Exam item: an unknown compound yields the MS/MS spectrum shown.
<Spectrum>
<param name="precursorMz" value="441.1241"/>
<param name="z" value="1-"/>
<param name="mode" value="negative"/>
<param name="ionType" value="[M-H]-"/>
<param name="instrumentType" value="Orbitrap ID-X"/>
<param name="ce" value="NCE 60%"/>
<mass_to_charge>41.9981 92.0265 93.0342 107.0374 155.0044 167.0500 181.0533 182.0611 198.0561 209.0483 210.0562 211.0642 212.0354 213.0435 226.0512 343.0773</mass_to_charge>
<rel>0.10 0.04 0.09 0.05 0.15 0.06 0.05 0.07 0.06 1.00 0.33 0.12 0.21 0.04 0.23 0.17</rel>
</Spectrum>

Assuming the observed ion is [M-H]-, M is 441.1241 + 1.0073 = 442.1314 Da.
Of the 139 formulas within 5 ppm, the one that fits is C21H22N4O5S (+0.6 ppm, RDBE 13).
MS2 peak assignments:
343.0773 C17H15N2O4S-, loss of C4H6N2O
210.0562 C13H8NO2-, loss of C8H13N3O3S
182.0611 C12H8NO-, loss of C9H13N3O4S
107.0374 C6H5NO-, loss of C15H16N3O4S
93.0342 C6H5O-, loss of C15H16N4O4S
41.9981 CNO-, loss of C20H21N3O4S; cyanate
Annotated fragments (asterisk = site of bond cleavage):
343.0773 *Oc1ccc(C(=O)Nc2ccc(S(=O)(=O)N(C)C3CC3)cc2)cc1
210.0562 *Oc1ccc(C(=O)Nc2ccc(*)cc2)cc1
93.0342 *Oc1ccc(*)cc1
Annotation: Cc1nc(COc2ccc(C(=O)Nc3ccc(S(=O)(=O)N(C)C4CC4)cc3)cc2)no1, C21H22N4O5S
